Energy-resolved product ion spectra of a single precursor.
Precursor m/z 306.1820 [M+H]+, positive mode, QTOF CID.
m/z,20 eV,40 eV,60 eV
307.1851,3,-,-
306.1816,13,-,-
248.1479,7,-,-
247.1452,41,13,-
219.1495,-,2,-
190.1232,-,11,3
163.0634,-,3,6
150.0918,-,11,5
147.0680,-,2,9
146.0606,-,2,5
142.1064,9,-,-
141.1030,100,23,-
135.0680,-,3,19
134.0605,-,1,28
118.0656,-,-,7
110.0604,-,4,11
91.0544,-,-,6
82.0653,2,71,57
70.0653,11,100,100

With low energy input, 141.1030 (C7H13N2O+) is the prominent product ion; with high energy input, 70.0653 (C4H8N+) is.
Question: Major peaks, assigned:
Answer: 247.1452 C14H19N2O2+, 150.0918 C9H12NO+, 141.1030 C7H13N2O+, 135.0680 C8H9NO+, 134.0605 C8H8NO+, 110.0604 C6H8NO+, 82.0653 C5H8N+, 70.0653 C4H8N+
Question: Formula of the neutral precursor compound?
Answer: C16H23N3O3
Question: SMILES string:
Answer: CNC(=O)C1CCCN1CC(=O)Nc1cc(C)ccc1OC
